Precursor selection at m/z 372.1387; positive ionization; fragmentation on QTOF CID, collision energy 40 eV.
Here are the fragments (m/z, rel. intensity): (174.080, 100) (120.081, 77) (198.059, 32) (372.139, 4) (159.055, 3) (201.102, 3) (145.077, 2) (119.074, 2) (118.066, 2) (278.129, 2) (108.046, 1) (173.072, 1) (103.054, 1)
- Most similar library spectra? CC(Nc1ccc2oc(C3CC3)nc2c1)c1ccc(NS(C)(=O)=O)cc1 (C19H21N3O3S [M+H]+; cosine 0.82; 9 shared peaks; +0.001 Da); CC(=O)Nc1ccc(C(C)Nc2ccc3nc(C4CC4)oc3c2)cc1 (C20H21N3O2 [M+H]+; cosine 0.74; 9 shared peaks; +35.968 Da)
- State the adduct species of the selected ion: [M+H]+
- Monoisotopic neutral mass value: 371.1304
- What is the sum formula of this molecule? C19H21N3O3S
- Looking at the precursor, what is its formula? C19H22N3O3S+
- Fragment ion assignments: 198.059 C9H12NO2S+; 174.080 C10H10N2O+; 159.055 C9H7N2O+; 120.081 C8H10N+
- SMILES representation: CC(Nc1ccc2nc(C3CC3)oc2c1)c1ccc(NS(C)(=O)=O)cc1
